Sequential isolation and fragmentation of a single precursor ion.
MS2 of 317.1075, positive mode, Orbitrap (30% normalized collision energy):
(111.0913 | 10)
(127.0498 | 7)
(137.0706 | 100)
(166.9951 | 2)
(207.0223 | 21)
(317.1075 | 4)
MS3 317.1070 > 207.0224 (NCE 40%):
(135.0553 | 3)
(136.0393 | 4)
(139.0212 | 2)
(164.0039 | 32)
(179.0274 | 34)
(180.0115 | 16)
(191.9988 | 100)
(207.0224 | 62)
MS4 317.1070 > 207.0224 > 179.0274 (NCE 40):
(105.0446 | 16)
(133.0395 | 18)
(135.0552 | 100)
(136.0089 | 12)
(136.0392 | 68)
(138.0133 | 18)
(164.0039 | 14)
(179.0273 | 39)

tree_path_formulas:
C15H17N4O2S+ -(C6H10N2)-> C9H7N2O2S+ -(CO)-> C8H7N2OS+
{"adduct": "[M+H]+", "formula": "C15H16N4O2S", "smiles": "CCn1nc(C)cc1C(=O)Nc1nc2ccc(OC)cc2s1"}
